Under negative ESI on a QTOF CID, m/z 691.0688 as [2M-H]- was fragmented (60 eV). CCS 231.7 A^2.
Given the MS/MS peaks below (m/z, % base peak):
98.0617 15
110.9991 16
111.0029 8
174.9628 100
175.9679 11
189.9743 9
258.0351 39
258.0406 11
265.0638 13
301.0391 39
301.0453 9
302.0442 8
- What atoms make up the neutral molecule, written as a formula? C13H15ClN2O5S
- Determine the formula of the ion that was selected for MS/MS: C26H29Cl2N4O10S2-
- Note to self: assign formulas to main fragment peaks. 174.9628 C6H4ClO2S-; 110.9991 C6H4Cl-; 98.0617 C5H8NO-
- Structure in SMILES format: NC(=O)C1CCCN(S(=O)(=O)c2ccc(C(=O)O)cc2Cl)C1
